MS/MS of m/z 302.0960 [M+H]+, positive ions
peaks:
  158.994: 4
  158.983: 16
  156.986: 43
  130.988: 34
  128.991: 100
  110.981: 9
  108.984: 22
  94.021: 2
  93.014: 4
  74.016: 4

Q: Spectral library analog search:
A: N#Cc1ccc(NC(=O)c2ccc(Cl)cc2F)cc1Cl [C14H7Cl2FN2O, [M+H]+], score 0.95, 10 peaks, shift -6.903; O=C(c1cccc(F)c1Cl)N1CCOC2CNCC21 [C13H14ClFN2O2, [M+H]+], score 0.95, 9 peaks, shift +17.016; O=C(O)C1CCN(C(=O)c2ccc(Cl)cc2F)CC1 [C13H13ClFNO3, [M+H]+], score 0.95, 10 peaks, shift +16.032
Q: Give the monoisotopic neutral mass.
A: 301.0881
Q: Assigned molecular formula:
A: C14H17ClFNO3
Q: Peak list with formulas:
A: 156.986 C7H3ClFO+, 128.991 C6H3ClF+, 108.984 C6H2Cl+, 93.014 C6H2F+, 74.016 C6H2+
Q: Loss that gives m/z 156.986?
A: C7H15NO2
Q: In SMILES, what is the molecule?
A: O(C)C(=O)C(CC(C)C)NC(=O)c1ccc(F)cc1Cl
Q: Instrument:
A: Bruker timsTOF Pro 2
Q: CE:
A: 60 eV
Q: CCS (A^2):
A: 163.0
